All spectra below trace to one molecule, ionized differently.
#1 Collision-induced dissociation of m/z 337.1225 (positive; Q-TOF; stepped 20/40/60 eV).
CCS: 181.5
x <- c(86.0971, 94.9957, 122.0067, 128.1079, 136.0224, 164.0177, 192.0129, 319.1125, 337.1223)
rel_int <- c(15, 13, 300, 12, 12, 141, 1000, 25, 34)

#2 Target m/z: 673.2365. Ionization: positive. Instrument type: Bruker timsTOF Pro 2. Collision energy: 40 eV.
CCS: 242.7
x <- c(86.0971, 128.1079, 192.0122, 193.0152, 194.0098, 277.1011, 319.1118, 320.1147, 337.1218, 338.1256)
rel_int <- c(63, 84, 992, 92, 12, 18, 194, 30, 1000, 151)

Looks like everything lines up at 336.1152 from 337.1225 as [M+H]+, 336.1146 from 673.2365 as [2M+H]+ neutral.
FORMULA: C16H20N2O4S
FRAGMENTS: from the [M+H]+ precursor, 192.0129 C9H6NO2S+; 164.0177 C8H6NOS+; 122.0067 C6H4NS+
SMILES: CC(C)CN(CCC(=O)O)C(=O)c1ccc2c(c1)NC(=O)CS2
NAME: 3-[N-(2-methylpropyl)-1-(3-oxo-3,4-dihydro-2H-1,4-benzothiazin-6-yl)formamido]propanoic acid
